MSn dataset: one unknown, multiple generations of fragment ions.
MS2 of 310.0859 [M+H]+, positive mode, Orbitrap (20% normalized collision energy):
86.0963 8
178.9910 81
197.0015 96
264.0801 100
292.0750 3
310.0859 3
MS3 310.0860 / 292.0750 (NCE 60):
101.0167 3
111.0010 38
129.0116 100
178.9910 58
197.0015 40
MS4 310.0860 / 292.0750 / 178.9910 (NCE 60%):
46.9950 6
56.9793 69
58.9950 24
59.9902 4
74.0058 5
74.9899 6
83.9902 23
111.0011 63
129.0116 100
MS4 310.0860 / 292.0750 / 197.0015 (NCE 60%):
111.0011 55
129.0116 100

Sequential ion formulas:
C13H16N3O4S+, minus H2O gives C13H14N3O3S+, minus C6H11NO gives C7H3N2O2S+
Q: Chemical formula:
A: C13H15N3O4S
Q: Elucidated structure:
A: CC(C)CC(NC(=O)c1cnc2sccn2c1=O)C(=O)O
